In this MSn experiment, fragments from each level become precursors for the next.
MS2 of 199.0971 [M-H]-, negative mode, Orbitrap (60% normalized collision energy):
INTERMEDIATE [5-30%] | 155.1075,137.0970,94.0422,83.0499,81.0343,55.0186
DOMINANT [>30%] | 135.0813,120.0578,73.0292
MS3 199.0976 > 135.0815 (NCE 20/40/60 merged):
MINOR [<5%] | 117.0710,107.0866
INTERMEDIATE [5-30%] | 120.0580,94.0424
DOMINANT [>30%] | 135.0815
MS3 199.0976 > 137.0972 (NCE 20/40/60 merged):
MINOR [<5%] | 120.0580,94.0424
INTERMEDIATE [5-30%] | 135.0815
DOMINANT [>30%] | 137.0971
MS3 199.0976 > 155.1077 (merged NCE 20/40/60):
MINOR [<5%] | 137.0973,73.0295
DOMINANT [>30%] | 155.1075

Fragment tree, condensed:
C10H15O4- -(CH4O3)-> C9H11O-
C10H15O4- -(CH2O3)-> C9H13O-
C10H15O4- -(CO2)-> C9H15O2-
Q: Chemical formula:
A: C10H16O4
Q: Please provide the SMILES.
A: CC(CC=CCC(C)C(=O)O)C(=O)O
